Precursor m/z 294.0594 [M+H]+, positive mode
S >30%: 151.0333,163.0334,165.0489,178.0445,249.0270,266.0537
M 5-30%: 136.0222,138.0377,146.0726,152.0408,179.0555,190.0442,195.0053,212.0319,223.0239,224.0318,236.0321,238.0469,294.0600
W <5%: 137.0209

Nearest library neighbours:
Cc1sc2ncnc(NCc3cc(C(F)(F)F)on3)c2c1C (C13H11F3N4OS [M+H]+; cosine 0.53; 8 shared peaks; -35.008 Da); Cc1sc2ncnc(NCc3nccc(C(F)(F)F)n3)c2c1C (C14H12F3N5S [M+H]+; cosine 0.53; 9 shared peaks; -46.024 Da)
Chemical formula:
C10H11N7S2
Identify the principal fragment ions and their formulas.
224.0318 C9H10N3S2+; 223.0239 C9H9N3S2+; 212.0319 C8H10N3S2+; 195.0053 C8H7N2S2+; 178.0445 C8H8N3S+; 165.0489 C8H9N2S+; 163.0334 C8H7N2S+
Fragment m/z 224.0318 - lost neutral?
CH2N4
Total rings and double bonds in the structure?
9
SMILES:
Cc1sc2nc(SCc3nnn[nH]3)nc(N)c2c1C
Compound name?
5,6-dimethyl-2-{[(1H-1,2,3,4-tetrazol-5-yl)methyl]sulfanyl}thieno[2,3-d]pyrimidin-4-amine
Instrument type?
Bruker timsTOF Pro 2
Energy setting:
20/40/60 eV combined
CCS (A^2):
163.0
